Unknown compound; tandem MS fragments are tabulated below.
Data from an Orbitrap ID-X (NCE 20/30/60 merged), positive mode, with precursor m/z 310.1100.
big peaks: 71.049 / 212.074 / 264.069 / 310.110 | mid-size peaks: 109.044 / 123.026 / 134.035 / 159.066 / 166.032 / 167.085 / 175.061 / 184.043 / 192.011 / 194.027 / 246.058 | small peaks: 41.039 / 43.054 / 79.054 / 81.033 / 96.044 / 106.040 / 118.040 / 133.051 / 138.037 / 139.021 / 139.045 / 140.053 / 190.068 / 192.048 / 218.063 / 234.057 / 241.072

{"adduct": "[M+H]+", "neutral_mass": "309.1035", "precursor_ion": "C15H20NO4S+", "fragments": "264.069 C13H14NO3S+; 246.058 C13H12NO2S+; 212.074 C10H14NO2S+; 166.032 C8H8NOS+; 71.049 C4H7O+", "neutral_losses": "C2H6O (ethanol) to 264.069", "formula": "C15H19NO4S", "rdbe": "7", "groups": "ester; amide; thiophene", "smiles": "CCOC(=O)c1c(NC(=O)C2CCCO2)sc2c1CCC2", "name": "ethyl 2-(oxolane-2-carbonylamino)-5,6-dihydro-4H-cyclopenta[b]thiophene-3-carboxylate"}
